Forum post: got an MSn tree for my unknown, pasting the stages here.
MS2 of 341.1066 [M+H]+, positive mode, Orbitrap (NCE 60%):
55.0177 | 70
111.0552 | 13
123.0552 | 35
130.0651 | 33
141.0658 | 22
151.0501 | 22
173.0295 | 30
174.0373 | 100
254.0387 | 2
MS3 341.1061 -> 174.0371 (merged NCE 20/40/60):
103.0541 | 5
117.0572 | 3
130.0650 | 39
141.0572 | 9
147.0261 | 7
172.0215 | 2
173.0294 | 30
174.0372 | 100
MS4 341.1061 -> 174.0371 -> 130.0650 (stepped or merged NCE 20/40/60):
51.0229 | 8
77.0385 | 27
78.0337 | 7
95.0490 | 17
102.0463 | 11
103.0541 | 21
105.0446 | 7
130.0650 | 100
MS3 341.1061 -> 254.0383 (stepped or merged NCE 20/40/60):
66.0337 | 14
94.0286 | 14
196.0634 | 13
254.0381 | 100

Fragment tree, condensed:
C17H17N4O2S+ -(C7H9N3O2)-> C10H8NS+ -(CS)-> C9H8N+
Q: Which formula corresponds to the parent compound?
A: C17H16N4O2S
Q: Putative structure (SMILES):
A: Cc1cc(=O)n(CC(=O)NCc2cccnc2-c2cccs2)cn1
